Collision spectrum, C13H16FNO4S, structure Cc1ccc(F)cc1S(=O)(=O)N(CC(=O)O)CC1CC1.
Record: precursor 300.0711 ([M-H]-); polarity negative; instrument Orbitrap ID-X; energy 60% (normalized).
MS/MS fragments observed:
# m/e	rel. int.	ion
63.962	16	O2S-
64.970	29	HO2S-
89.040	12	C7H5-
109.046	100	C7H6F-
111.025	3
125.041	4
153.036	5
173.008	14	C7H6FO2S-
